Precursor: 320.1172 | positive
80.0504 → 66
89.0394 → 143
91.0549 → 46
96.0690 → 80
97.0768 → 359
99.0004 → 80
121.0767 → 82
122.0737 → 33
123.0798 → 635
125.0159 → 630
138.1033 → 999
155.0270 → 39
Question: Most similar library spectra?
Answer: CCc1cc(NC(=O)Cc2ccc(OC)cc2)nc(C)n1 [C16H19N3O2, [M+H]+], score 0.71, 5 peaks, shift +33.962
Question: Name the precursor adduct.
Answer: [M+H]+
Question: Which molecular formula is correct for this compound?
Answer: C16H18ClN3O2
Question: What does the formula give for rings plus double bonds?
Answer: 9
Question: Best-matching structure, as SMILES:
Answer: CCc1cc(NC(=O)Cc2c(Cl)cccc2OC)nc(C)n1
Question: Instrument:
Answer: Bruker timsTOF Pro 2
Question: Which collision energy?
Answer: 60 eV
Question: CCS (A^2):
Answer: 176.7
